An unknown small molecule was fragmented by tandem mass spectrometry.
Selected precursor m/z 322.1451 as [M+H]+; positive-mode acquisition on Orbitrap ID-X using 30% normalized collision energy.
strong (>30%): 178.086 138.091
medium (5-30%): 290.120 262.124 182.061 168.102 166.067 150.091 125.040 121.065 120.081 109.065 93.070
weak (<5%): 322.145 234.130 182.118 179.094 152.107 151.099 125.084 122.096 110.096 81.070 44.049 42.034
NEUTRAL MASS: 321.1376
PRECURSOR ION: C17H21FNO4+
FRAGMENTS: 262.124 C15H17FNO2+; 178.086 C10H12NO2+; 138.091 C8H12NO+
FORMULA: C17H20FNO4
SMILES: COC(=O)C1CC12CCN(C(=O)COc1ccc(F)cc1)CC2
